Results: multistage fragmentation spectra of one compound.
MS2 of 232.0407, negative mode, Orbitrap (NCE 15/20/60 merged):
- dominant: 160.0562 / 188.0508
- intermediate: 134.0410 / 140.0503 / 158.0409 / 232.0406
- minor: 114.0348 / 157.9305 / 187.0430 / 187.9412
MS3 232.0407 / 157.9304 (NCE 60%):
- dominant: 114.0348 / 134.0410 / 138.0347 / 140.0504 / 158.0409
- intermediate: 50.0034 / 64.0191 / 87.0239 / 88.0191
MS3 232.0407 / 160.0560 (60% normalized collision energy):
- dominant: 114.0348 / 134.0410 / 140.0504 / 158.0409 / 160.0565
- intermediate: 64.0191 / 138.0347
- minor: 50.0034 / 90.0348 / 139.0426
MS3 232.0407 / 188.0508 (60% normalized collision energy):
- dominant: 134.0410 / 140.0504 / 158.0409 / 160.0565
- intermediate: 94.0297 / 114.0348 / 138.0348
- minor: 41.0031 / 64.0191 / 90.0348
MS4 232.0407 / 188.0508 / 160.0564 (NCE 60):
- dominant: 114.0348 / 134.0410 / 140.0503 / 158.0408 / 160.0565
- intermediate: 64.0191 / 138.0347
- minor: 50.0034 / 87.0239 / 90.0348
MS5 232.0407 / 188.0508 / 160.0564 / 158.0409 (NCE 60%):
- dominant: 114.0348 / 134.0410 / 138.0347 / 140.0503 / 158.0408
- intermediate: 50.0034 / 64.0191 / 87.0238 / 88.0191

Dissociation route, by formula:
C12H7FNO3-, minus C2O3 gives C10H7FN-
C12H7FNO3-, minus CO2 gives C11H7FNO-, minus CO gives C10H7FN-, minus H2 gives C10H5FN-
- Determine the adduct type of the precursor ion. [M-H]-
- Suggest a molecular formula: C12H8FNO3
- SMILES: O=C(O)c1ccc(=O)n(-c2ccc(F)cc2)c1
- What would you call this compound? 1-(4-fluorophenyl)-6-oxo-1,6-dihydropyridine-3-carboxylic acid
